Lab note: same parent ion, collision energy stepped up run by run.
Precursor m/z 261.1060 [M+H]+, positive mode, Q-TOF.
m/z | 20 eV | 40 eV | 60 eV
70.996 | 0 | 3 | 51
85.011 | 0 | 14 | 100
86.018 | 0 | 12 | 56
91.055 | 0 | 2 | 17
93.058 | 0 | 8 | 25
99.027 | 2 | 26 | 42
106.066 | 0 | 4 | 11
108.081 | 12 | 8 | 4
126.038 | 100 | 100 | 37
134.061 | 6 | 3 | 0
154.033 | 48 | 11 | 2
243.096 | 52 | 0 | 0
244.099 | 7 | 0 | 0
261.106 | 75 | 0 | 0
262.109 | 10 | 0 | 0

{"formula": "C14H16N2OS", "smiles": "CCc1csc(CC(=O)Nc2ccc(C)cc2)n1"}
